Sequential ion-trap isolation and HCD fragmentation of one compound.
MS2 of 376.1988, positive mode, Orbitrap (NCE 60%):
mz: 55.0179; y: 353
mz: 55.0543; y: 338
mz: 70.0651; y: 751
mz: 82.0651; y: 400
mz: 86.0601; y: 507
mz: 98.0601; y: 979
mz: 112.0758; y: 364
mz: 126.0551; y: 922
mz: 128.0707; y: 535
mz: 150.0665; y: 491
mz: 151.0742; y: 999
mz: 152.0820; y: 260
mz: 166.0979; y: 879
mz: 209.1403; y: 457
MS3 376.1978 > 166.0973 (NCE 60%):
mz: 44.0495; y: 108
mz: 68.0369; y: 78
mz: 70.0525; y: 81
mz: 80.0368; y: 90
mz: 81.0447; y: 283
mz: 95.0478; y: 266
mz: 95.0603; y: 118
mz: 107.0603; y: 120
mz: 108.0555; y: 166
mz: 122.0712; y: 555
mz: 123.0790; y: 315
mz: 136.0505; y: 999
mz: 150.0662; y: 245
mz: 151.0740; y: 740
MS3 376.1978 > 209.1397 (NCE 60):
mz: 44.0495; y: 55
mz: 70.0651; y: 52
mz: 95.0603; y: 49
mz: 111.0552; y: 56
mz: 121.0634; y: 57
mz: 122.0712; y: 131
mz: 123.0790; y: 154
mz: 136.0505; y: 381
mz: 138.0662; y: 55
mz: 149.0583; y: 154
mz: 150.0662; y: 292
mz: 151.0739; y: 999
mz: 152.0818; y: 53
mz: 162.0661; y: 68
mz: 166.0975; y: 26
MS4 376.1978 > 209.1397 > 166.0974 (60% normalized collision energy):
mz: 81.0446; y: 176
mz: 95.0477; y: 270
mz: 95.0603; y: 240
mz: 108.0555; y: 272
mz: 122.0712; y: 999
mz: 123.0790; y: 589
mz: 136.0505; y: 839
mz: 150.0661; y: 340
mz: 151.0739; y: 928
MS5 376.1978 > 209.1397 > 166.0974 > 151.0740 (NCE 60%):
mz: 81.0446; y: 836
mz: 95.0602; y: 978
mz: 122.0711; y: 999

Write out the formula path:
C18H26N5O4+ -(C10H14N2O3)-> C8H12N3O+
C18H26N5O4+ -(C8H9NO3)-> C10H17N4O+ -(C2H5N)-> C8H12N3O+ -(CH3)-> C7H9N3O+
- Note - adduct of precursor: [M+H]+
- Anyone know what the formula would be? C18H25N5O4
- Name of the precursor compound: N-[2-(4-acetylpiperazin-1-yl)-6-methoxypyridin-3-yl]-2-oxopiperidine-4-carboxamide
- What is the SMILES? COc1ccc(NC(=O)C2CCNC(=O)C2)c(N2CCN(C(C)=O)CC2)n1
